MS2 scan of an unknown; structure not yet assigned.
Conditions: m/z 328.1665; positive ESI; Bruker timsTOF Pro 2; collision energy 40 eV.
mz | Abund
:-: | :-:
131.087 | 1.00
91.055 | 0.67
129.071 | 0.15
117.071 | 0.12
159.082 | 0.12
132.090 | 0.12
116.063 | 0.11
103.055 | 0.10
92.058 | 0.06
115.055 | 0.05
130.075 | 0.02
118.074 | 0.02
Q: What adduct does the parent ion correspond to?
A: [M+H]+
Q: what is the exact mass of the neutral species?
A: 327.1583
Q: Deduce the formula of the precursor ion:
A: C18H22N3O3+
Q: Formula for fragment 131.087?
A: C10H11+
Q: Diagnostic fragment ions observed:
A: 91.055 = benzyl/tropylium
Q: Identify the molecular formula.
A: C18H21N3O3
Q: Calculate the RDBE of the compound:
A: 10
Q: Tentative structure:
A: Cc1nnc(C2CN(C(=O)C3(Cc4ccccc4)CC3)CCO2)o1
